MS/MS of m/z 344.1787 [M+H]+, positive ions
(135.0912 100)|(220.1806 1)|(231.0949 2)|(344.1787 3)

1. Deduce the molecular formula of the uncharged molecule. C19H25N3OS
2. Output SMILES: Cn1nc(CN(C(=O)Cc2cccs2)C2CCCC2)c2c1CCC2
3. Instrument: Orbitrap ID-X
4. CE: NCE 30
